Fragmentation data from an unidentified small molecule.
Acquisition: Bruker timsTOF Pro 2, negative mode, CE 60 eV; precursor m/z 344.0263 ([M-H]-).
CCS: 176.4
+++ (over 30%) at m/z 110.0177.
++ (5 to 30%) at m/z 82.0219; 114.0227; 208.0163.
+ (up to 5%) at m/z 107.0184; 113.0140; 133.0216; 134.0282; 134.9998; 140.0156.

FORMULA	C14H8FN5O3S
SMILES	O=C(Nc1nnc(-c2ccccn2)s1)c1ccc(F)cc1[N+](=O)[O-]
NAME	4-fluoro-2-nitro-N-[5-(pyridin-2-yl)-1,3,4-thiadiazol-2-yl]benzamide
